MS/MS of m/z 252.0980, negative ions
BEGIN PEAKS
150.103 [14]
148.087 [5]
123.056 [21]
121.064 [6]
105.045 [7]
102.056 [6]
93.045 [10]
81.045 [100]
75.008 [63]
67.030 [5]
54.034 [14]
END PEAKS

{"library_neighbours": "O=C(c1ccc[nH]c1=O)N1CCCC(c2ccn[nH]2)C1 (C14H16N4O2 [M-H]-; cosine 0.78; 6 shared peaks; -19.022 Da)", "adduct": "[M-H]-", "candidate_formulas": "C12H16FN3S (+1.5 ppm), C9H17F2N3OS (-3.0 ppm), C11H18ClF2NO (+3.1 ppm), C11H15N3O4 (-3.9 ppm); 6 CHNOPSFCl formulas within 5 ppm", "formula": "C11H15N3O4", "precursor_ion": "C11H14N3O4-", "smiles": "n1(C)nccc1C1C(C(=O)O)OCC(=O)N1CC", "instrument": "Orbitrap ID-X", "collision_energy": "NCE 60%"}
